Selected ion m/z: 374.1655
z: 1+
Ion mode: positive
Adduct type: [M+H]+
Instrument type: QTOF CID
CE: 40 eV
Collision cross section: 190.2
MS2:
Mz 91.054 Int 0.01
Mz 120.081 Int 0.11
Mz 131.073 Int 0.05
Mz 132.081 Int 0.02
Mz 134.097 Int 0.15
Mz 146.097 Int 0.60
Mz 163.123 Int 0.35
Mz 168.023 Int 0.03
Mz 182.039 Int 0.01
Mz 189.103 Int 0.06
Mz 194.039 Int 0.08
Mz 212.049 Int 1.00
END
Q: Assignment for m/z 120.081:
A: C8H10N+
Q: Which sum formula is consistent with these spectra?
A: C18H23N5O2S
Q: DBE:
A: 10
Q: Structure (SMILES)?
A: CN1CCN(C(=O)Nc2nnc(C3CCOCC3)s2)Cc2ccccc21
